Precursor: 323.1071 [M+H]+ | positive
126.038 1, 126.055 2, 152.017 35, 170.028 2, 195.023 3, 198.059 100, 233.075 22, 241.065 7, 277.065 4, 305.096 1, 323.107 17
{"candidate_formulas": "C10H21F3N2O2S2 (+0.5 ppm), C23H14O2 (+1.4 ppm), C15H18N2O4S (+3.4 ppm); 72 CHNOPSFCl formulas within 10 ppm", "formula": "C15H18N2O4S", "precursor_ion": "C15H19N2O4S+", "groups": "ester; amide; furan; thiazole", "smiles": "CCOC(=O)c1nc(CCNC(=O)c2ccc(C)o2)sc1C", "instrument": "Bruker timsTOF Pro 2", "collision_energy": "20 eV", "ccs": "175.1"}
